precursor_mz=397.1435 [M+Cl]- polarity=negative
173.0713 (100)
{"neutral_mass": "362.1743", "candidate_formulas": "C21H22N4O2 (-0.5 ppm), C21H30OS2 (+0.8 ppm), C13H26N6O4S (+1.3 ppm), C15H28Cl2N6 (-3.2 ppm); 32 CHNOPSFCl formulas within 5 ppm", "formula": "C21H22N4O2", "smiles": "Cn1c(=O)ccc2ccc(NC(=O)NCCN3CCc4ccccc43)cc21", "instrument": "Orbitrap ID-X", "collision_energy": "60% (normalized)"}
